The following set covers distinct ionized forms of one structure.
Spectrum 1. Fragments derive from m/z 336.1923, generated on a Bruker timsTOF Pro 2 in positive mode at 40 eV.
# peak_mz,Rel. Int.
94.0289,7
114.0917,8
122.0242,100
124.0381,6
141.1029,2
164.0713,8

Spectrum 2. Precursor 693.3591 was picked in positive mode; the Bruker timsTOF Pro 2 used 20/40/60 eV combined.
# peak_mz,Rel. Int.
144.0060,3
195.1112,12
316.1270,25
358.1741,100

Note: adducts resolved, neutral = 335.1850 from 336.1923 as [M+H]+, 335.1849 from 693.3591 as [2M+Na]+.
Assigned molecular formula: C17H25N3O4
Fragmentation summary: from the [2M+Na]+ precursor, 358.1741 C17H25N3NaO4+; 316.1270 C14H19N3NaO4+; 195.1112 C8H16N2NaO2+; 144.0060 C6H3NNaO2+
Deduced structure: CNC(=O)C1(COC)CCCN1C(=O)c1cccnc1OC(C)C
What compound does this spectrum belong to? 2-(methoxymethyl)-N-methyl-1-[2-(propan-2-yloxy)pyridine-3-carbonyl]pyrrolidine-2-carboxamide
